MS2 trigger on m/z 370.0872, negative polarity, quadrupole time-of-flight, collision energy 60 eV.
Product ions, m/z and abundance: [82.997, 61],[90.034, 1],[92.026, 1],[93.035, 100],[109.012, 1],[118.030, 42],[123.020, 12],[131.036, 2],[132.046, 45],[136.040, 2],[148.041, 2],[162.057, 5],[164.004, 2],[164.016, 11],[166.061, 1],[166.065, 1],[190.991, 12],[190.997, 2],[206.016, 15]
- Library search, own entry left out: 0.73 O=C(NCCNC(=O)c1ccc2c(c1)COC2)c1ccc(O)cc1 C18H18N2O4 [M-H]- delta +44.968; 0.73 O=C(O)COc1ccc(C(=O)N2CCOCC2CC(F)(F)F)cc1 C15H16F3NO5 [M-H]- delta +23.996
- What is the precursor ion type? [M-H]-
- What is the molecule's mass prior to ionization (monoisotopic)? 371.0940
- Which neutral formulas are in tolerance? C18H17N3O4S (+1.3 ppm), C16H19FNO6P (+2.9 ppm), C15H16ClF2N5O2 (-4.3 ppm), C10H16ClF2N7O4 (+6.6 ppm), C13H15F2N7O2S (-8.4 ppm); 123 CHNOPSFCl formulas within 10 ppm
- Neutral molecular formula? C18H17N3O4S
- Substructures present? amide, phenol, benzene ring, thiophene
- Please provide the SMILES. Cc1oc(-c2cccs2)nc1C(=O)NCCNC(=O)c1ccc(O)cc1
- Identify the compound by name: 4-hydroxy-N-(2-{[5-methyl-2-(thiophen-2-yl)-1,3-oxazol-4-yl]formamido}ethyl)benzamide
